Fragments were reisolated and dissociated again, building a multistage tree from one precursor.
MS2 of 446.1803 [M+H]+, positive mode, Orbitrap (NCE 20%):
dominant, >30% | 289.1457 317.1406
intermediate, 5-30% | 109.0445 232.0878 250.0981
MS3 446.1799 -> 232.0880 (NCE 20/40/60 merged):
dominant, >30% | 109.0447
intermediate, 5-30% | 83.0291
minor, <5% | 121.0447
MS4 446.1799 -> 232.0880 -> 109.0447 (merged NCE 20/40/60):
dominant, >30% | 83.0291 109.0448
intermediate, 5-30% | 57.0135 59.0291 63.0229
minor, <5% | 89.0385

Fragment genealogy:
C22H23F3N5O2+ -(C10H12F2N2O)-> C12H11FN3O+ -(C5H5N3O)-> C7H6F+
Based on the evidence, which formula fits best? C22H22F3N5O2. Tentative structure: CCc1c(C(=O)N(CC)CC(=O)Nc2c(F)cccc2F)nnn1Cc1ccc(F)cc1.
